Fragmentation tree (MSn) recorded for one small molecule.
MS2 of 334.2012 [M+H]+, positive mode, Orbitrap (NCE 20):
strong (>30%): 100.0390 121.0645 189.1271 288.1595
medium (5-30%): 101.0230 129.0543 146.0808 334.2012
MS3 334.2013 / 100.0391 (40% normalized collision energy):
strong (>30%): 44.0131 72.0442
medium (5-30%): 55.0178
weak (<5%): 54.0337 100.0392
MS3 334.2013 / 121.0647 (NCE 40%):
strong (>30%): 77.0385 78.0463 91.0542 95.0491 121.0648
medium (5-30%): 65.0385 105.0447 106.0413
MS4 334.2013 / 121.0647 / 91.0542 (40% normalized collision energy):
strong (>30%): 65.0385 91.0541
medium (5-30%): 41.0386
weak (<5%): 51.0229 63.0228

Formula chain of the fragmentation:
C19H28NO4+, minus C15H22O2 gives C4H6NO2+
C19H28NO4+, minus C11H19NO3 gives C8H9O+, minus CH2O gives C7H7+
Q: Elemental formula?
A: C19H27NO4
Q: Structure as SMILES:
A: CCOC(=O)CCC(=O)NCC1(c2ccc(OC)cc2)CCCC1
